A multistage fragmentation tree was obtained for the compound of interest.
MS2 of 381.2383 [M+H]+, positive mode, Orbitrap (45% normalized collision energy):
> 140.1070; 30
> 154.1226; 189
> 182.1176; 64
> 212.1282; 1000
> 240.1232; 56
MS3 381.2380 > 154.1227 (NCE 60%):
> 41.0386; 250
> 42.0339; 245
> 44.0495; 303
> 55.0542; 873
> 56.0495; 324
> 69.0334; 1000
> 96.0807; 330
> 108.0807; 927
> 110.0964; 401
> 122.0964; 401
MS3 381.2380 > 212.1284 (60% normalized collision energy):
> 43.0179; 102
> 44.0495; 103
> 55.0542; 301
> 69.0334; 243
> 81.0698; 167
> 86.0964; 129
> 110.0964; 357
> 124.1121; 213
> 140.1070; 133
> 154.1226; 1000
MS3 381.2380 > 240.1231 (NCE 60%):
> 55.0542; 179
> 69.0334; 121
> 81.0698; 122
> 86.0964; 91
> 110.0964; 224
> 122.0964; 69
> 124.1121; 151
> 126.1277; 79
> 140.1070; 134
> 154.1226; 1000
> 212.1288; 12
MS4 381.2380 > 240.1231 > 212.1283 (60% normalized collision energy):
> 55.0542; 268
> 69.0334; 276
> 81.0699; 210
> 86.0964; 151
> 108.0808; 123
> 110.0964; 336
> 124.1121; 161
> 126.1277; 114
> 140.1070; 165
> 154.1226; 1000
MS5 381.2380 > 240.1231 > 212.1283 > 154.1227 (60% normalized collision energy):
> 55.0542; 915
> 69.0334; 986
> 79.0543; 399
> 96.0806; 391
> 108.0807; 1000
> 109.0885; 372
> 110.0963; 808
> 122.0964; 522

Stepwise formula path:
C20H33N2O5+ -(C11H17NO4)-> C9H16NO+
C20H33N2O5+ -(C9H15NO2)-> C11H18NO3+
C20H33N2O5+ -(C8H15NO)-> C12H18NO4+ -(CO)-> C11H18NO3+ -(C2H2O2)-> C9H16NO+
1. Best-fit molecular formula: C20H32N2O5
2. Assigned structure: CC1(C)CN(C(=O)COCC(=O)N2CC(C)(C)C3COCC32)C2COCC21
